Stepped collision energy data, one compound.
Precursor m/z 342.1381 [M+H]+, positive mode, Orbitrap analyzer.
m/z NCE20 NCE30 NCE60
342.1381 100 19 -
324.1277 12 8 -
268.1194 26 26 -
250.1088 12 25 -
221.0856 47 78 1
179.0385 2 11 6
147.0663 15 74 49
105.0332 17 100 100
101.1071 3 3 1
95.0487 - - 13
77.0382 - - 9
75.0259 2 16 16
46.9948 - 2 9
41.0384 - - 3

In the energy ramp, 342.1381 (C17H20N5OS+) starts as the base peak and 105.0332 (C7H5O+) ends as it.
formula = C17H19N5OS
smiles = CC(C)Sc1ccc2nnc(CCNC(=O)c3ccccc3)n2n1
